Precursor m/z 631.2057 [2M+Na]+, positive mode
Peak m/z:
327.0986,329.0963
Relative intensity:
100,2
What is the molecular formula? C15H17ClN4O
For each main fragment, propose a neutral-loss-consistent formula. 327.0986 C15H17ClN4NaO+
Which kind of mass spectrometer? Bruker timsTOF Pro 2
Energy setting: 20/40/60 eV combined
CCS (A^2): 269.5
